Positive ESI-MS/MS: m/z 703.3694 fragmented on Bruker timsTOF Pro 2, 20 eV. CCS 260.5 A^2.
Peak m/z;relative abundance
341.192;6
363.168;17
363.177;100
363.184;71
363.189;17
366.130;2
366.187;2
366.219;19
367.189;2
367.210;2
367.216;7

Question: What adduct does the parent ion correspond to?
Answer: [2M+Na]+
Question: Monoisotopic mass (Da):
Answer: 340.1899
Question: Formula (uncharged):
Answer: C19H24N4O2
